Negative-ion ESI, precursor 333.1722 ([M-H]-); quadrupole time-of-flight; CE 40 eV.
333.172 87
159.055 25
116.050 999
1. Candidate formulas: C20H22N4O (+0.3 ppm), C14H24F2N4O3 (-6.5 ppm), C15H28FN2O3P (-8.0 ppm); 33 CHNOPSFCl formulas within 10 ppm
2. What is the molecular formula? C20H22N4O
3. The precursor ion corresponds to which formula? C20H21N4O-
4. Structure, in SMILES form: c1ccc2[nH]c(C(=O)NCC3CCN(C)C3c3cccnc3)cc2c1
